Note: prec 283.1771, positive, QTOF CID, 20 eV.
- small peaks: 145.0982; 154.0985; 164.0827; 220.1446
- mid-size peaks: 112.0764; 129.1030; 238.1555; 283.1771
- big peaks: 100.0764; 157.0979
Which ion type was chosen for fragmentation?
[M+H]+
neutral_monoisotopic_mass:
282.1692
Precursor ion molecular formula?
C13H23N4O3+
What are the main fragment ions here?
238.1555 C12H20N3O2+; 157.0979 C7H13N2O2+; 100.0764 C5H10NO+
Interpret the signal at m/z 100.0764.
C5H10NO+
From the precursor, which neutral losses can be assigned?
CH3NO (formamide (or NH3 + CO)) to 238.1555
Diagnostic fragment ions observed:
100.0764 = methylene-morpholinium
Assigned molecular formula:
C13H22N4O3
Unsaturation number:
5
Which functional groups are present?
amide; tertiary amine; morpholine
Which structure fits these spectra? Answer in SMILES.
CC1OCCN(Cc2noc(C(C)(C)C)n2)C1C(N)=O
